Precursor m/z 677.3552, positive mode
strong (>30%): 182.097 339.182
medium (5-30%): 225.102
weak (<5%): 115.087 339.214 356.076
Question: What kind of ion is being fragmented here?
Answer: [2M+H]+
Question: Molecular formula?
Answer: C19H22N4O2
Question: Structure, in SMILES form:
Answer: CC(NC(=O)N1CCNC(=O)CC1)c1ccc(-c2cccnc2)cc1
Question: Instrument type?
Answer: Bruker timsTOF Pro 2
Question: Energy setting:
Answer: 20/40/60 eV combined
Question: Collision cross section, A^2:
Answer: 241.9
